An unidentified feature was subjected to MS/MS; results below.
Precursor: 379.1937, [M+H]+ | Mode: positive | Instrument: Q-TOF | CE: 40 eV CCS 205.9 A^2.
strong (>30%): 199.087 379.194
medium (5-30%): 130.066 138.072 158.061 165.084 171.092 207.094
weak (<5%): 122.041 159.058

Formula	C22H23FN4O
Smiles	Cc1cc(C)n(-c2ccc(C(=O)N3CCN(c4ccccc4F)CC3)cc2)n1
